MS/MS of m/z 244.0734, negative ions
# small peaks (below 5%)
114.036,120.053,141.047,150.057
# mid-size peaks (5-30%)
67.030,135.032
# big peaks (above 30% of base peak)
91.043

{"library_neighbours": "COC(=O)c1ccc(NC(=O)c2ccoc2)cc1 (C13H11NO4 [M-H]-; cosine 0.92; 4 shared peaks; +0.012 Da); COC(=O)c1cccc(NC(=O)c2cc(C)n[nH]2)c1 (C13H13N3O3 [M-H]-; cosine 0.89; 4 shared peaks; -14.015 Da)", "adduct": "[M-H]-", "formula": "C12H11N3O3", "fragments": "135.032 C7H5NO2-; 91.043 C6H5N-; 67.030 C3H3N2-", "smiles": "COC(=O)c1cccc(NC(=O)c2cc[nH]n2)c1", "name": "methyl 3-(1H-pyrazole-3-amido)benzoate", "instrument": "Bruker timsTOF Pro 2", "collision_energy": "60 eV", "ccs": "156.7"}
